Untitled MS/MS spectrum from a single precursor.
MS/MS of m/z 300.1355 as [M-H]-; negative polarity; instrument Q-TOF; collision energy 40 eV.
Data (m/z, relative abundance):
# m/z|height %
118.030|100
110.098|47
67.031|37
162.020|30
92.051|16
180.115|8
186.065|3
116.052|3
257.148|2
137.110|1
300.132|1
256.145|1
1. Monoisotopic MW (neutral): 301.1426
2. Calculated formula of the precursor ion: C16H18N3O3-
3. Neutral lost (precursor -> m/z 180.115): C7H4O2
4. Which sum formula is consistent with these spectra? C16H19N3O3
5. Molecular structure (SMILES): CCC(CC)n1nccc1C(=O)Nc1cccc(C(=O)O)c1
